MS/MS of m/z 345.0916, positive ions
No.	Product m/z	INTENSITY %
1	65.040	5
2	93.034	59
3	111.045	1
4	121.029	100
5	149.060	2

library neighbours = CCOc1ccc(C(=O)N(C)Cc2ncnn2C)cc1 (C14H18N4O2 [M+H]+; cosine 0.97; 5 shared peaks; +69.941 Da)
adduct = [M+H]+
neutral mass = 344.0831
candidate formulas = C17H16N2O4S (+3.6 ppm), C18H9FN6O (+6.2 ppm), C10H17FN2O10 (-7.0 ppm); 103 CHNOPSFCl formulas within 10 ppm
formula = C17H16N2O4S
fragments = 93.034 C6H5O+, 65.040 C5H5+
smiles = CCOc1ccc(-c2nc(-c3ccc(S(C)(=O)=O)cc3)no2)cc1
instrument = Bruker timsTOF Pro 2
collision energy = 60 eV
ccs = 189.8
